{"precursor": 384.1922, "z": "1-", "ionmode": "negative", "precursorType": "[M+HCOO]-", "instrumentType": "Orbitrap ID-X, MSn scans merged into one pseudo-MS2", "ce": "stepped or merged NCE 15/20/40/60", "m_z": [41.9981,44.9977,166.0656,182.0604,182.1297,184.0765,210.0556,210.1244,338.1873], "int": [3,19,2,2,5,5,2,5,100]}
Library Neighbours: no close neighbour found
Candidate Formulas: C10H23F2N9O2 (-0.8 ppm), C15H25F4N3O (+1.8 ppm), C20H25N3O2 (-2.0 ppm); 15 CHNOPSFCl formulas within 5 ppm
Formula: C20H25N3O2
Fragments: 338.1873 C20H24N3O2-; 210.1244 C10H16N3O2-; 182.1297 C9H16N3O-
Diagnostic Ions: 41.9981 = cyanate
Rdbe: 10
Smiles: CN1CCC(CNC(=O)CNC(=O)c2ccc3ccccc3c2)CC1
